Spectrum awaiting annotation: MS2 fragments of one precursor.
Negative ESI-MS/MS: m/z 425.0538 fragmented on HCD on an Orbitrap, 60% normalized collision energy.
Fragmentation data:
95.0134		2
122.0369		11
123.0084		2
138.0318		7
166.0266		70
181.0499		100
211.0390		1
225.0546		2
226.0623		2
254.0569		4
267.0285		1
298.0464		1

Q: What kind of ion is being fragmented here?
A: [M-H]-
Q: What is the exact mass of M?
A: 426.0621
Q: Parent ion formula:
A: C18H17O10S-
Q: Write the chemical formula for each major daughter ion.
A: 181.0499 C9H9O4-; 122.0369 C7H6O2-
Q: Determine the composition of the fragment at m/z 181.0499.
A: C9H9O4-
Q: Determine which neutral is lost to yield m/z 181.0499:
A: C9H8O6S
Q: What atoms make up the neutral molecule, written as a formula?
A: C18H18O10S
Q: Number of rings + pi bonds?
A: 10
Q: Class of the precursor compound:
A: Benzene and substituted derivatives / Benzophenones
Q: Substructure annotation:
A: ester, ketone, phenol, methoxy, sulfate ester, benzene ring
Q: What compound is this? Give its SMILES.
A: COC(=O)c1cc(OS(=O)(=O)O)cc(OC)c1C(=O)c1c(O)cc(C)cc1OC
